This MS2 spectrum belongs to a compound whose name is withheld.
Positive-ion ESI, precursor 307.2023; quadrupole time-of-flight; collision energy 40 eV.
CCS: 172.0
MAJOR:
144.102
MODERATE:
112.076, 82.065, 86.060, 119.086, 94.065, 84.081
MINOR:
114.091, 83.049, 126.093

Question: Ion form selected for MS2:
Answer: [M+H]+
Question: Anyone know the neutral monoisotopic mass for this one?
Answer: 306.1943
Question: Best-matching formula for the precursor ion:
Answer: C17H27N2O3+
Question: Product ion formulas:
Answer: 144.102 C7H14NO2+, 112.076 C6H10NO+, 82.065 C5H8N+
Question: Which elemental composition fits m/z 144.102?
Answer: C7H14NO2+
Question: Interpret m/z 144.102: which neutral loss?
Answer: C10H13NO
Question: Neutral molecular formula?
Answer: C17H26N2O3
Question: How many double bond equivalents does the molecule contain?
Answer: 6
Question: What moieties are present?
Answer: amide, alcohol, methoxy, tertiary amine, benzene ring, pyrrolidine
Question: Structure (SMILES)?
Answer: OCC1CC(OC)CN1CC(=O)NCCc1ccccc1C
